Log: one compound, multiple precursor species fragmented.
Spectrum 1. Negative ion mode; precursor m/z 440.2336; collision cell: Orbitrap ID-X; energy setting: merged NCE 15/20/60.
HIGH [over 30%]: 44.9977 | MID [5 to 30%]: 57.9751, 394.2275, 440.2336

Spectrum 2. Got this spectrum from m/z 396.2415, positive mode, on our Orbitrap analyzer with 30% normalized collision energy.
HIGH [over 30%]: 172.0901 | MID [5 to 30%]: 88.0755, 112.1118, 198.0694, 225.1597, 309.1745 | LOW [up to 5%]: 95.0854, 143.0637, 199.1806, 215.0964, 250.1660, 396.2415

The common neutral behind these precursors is 395.2354 from 440.2336 as [M+HCOO]-, 395.2342 from 396.2415 as [M+H]+.
FORMULA	C19H33N5O2S
FRAGMENTS	from the [M+HCOO]- precursor, 394.2275 C19H32N5O2S-
SMILES	CC(C)(C)c1nnc(CNC(=O)NCC2(N3CCOCC3)CCCCC2)s1
